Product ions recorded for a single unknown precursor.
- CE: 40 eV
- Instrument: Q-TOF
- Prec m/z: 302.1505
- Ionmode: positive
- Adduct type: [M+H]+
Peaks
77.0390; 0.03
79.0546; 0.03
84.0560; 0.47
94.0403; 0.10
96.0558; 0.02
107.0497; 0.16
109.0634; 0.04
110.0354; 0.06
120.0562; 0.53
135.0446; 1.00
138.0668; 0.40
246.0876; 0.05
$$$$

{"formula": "C16H19N3O3", "smiles": "n1ccc(NC(=O)C2COc3ccccc3O2)n1CC(C)C"}
